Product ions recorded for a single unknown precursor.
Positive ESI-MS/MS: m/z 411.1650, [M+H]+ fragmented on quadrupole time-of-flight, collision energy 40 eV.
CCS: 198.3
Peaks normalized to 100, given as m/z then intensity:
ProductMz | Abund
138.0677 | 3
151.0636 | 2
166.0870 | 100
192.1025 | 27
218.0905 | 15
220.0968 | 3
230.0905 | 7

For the [M+H]+ case the neutral comes to 411.1650 - 1.0073 = 410.1577 Da.
160 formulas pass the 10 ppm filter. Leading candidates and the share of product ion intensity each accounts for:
C16H22F4N4O4 0.0 ppm, 100%
C14H19FN10O4 +0.6 ppm, 100%
C15H23N8O4P -0.6 ppm, 100%
C16H23ClN8O3 -1.1 ppm, 100%
C19H21F3N4O3 +2.8 ppm, 100%
Fragment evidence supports C19H21F3N4O3 and C16H22F4N4O4 equally; accepted formula C19H21F3N4O3 at +2.8 ppm with RDBE 10.
Diagnostic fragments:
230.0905 C10H11F3N3+, loss of C9H11NO3
218.0905 C9H11F3N3+, loss of C10H11NO3
192.1025 C11H14NO2+, loss of C8H8F3N3O
Identified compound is 1-(3,5-dimethoxyphenyl)-3-{methyl[4-methyl-6-(trifluoromethyl)pyrimidin-2-yl]amino}pyrrolidin-2-one; C19H21F3N4O3; COc1cc(OC)cc(N2CCC(N(C)c3nc(C)cc(C(F)(F)F)n3)C2=O)c1
FYI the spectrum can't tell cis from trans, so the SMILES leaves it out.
